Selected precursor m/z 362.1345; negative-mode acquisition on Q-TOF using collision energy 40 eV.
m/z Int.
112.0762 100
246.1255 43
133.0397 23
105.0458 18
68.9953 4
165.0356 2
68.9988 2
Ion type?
[M+HCOO]-
Formulas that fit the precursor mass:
C14H18F3N3O2 (+3.7 ppm), C8H21ClFN7O3 (-4.9 ppm), C11H19N5O6 (+8.7 ppm); 40 CHNOPSFCl formulas within 10 ppm
What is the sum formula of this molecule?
C14H18F3N3O2
Major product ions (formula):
133.0397 C7H5N2O-, 112.0762 C6H10NO-, 105.0458 C6H5N2-
Candidate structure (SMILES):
O=C(NCc1cccnc1)N1CCC(C(O)C(F)(F)F)CC1
Known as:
N-[(pyridin-3-yl)methyl]-4-(2,2,2-trifluoro-1-hydroxyethyl)piperidine-1-carboxamide
